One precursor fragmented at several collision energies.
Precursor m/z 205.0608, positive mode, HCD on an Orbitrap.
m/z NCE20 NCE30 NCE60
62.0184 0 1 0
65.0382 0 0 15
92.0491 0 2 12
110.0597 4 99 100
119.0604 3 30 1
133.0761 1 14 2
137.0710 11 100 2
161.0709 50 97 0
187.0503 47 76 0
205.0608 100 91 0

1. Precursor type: [M+H]+
2. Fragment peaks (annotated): 187.0503 C10H7N2O2+, 161.0709 C9H9N2O+, 133.0761 C8H9N2+, 119.0604 C7H7N2+
3. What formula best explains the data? C10H8N2O3
4. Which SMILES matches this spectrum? Cc1ccn2c(=O)c(C(=O)O)cnc2c1
